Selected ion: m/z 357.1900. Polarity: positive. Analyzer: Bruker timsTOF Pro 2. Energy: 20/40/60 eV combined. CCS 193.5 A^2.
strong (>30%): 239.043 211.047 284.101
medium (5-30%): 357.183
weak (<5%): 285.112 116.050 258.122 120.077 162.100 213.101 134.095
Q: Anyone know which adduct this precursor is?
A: [M+Na]+
Q: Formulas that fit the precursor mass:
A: C17H26N4O3 (+0.9 ppm), C12H27ClN8O (+3.4 ppm), C15H31N2O4P (-4.1 ppm), C17H31FO3S (+8.9 ppm); 20 CHNOPSFCl formulas within 10 ppm
Q: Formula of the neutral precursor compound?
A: C17H26N4O3
Q: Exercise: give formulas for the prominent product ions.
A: 284.101 C13H15N3NaO3+; 239.043 C11H8N2NaO3+; 211.047 C10H8N2NaO2+
Q: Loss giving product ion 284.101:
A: C4H11N
Q: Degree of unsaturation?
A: 7
Q: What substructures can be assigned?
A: amide; imide; secondary amine; urea; benzene ring
Q: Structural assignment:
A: C(=O)(NCC(C)C)NC(=O)CNC(C(=O)N(C)C)c1ccccc1
Q: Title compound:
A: N,N-dimethyl-2-[(2-{[(2-methylpropyl)carbamoyl]amino}-2-oxoethyl)amino]-2-phenylacetamide
